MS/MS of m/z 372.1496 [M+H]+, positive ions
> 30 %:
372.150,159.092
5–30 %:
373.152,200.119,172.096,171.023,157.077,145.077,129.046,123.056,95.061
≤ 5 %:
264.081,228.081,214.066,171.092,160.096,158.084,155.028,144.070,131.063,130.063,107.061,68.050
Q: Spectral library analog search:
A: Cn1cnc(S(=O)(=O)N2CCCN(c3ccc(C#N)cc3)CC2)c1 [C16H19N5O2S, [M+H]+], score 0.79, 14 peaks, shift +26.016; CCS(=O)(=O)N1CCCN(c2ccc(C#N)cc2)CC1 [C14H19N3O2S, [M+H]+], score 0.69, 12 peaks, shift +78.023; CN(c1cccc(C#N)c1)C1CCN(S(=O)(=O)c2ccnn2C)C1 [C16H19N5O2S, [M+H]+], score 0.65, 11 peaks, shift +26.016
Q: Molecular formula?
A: C18H21N5O2S
Q: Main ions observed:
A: 264.081 C12H14N3O2S+; 200.119 C12H14N3+; 159.092 C10H11N2+; 157.077 C10H9N2+; 145.077 C9H9N2+; 129.046 C8H5N2+; 107.061 C6H7N2+; 95.061 C5H7N2+
Q: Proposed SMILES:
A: N#Cc1ccccc1N1CCCN(S(=O)(=O)c2cnc3n2CCC3)CC1
Q: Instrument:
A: Bruker timsTOF Pro 2
Q: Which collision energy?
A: stepped 20/40/60 eV
Q: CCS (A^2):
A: 181.5
